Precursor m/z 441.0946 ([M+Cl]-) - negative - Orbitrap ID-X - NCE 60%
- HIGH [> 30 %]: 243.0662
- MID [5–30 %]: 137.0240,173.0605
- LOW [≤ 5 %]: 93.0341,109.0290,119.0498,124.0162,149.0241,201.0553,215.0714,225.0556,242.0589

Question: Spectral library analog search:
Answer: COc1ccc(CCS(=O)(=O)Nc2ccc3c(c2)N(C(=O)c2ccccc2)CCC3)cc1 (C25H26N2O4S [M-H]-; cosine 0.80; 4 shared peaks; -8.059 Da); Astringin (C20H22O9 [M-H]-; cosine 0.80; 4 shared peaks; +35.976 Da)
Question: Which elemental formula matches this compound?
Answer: C20H22O9
Question: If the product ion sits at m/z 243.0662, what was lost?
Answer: C6H11ClO5
Question: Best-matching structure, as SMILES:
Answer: OCC1OC(Oc2c(O)cc(O)cc2C=Cc2ccc(O)cc2)C(O)C(O)C1O
